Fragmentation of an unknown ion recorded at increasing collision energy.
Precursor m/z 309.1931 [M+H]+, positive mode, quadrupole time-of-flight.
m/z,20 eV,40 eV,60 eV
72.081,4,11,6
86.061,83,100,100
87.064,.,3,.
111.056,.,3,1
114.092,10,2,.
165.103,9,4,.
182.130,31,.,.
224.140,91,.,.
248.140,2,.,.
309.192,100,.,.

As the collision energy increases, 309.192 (C15H25N4O3+) gives way to 86.061 (C4H8NO+) as the dominant ion.
{"fragments": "224.140 C11H18N3O2+, 182.130 C9H16N3O+, 86.061 C4H8NO+, 72.081 C4H10N+", "formula": "C15H24N4O3", "smiles": "CC(C)C(NC(=O)CC1COCCN1)c1nc(C2CC2)no1"}
